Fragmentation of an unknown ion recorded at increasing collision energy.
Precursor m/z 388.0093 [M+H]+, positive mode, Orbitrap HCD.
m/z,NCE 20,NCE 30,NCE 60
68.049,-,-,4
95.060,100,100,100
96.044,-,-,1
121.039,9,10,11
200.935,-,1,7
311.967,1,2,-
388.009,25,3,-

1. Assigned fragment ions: 121.039 C6H5N2O+, 95.060 C5H7N2+
2. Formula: C17H11BrFN3O2
3. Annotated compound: ERK5-IN-2
4. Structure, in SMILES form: O=C(Nc1cccnc1)c1cc(C(=O)c2c(F)cccc2Br)c[nH]1
